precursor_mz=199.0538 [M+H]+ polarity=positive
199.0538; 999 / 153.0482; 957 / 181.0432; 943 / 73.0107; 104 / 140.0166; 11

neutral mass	198.0463
candidate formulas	C6H4F2N6 (-0.1 ppm), C8H10N2O2S (+1.1 ppm), C8H7F5 (-1.4 ppm), C16H6 (-2.2 ppm); 7 CHNOPSFCl formulas within 5 ppm
formula	C8H10N2O2S
name	5-(cyclopropylamino)-3-methyl-1,2-thiazole-4-carboxylic acid
smiles	Cc1nsc(NC2CC2)c1C(=O)O
instrument	Orbitrap ID-X
collision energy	NCE 20
